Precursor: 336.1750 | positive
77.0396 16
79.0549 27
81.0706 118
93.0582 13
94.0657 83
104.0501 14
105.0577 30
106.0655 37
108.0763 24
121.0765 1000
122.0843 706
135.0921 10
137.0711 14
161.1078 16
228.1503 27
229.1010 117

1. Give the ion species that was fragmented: [M+H]+
2. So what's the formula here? C17H25N3O2S
3. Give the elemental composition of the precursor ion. C17H26N3O2S+
4. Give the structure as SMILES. CCCS(=O)(=O)Nc1cccc(NC2CCCC(C#N)C2)c1C
5. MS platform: Bruker timsTOF Pro 2
6. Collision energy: 40 eV
7. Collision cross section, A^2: 186.1
